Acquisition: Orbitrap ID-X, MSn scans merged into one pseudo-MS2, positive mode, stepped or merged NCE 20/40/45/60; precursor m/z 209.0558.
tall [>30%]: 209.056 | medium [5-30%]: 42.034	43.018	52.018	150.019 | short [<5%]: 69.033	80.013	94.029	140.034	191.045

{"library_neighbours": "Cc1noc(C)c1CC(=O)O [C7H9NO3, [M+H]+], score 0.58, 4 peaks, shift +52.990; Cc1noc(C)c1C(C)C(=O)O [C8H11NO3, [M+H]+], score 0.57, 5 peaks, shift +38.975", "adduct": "[M+H]+", "candidate_formulas": "C9H8N2O4 (+0.6 ppm), C9H14ClFS (-1.7 ppm), C6H9FN2O5 (-4.9 ppm); 4 CHNOPSFCl formulas within 5 ppm", "formula": "C9H8N2O4", "smiles": "Cc1oc2ncn(C)c(=O)c2c1C(=O)O"}
